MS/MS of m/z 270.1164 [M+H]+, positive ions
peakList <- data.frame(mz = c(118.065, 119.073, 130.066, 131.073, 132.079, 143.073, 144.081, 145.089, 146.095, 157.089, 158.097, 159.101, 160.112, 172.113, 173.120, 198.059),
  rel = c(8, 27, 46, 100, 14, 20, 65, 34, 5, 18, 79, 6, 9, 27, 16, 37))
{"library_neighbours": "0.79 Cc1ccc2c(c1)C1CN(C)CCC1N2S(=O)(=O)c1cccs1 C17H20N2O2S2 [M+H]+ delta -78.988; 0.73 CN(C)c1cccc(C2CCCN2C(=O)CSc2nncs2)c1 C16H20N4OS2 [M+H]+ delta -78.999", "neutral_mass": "269.1086", "formula": "C13H19NO3S", "fragments": "198.059 C9H12NO2S+; 158.097 C11H12N+; 145.089 C10H11N+; 144.081 C10H10N+; 119.073 C8H9N+", "smiles": "Cc1ccc(NCC2(C)COC2)cc1S(C)(=O)=O", "name": "3-methanesulfonyl-4-methyl-N-[(3-methyloxetan-3-yl)methyl]aniline", "instrument": "Bruker timsTOF Pro 2", "collision_energy": "40 eV", "ccs": "163.4"}
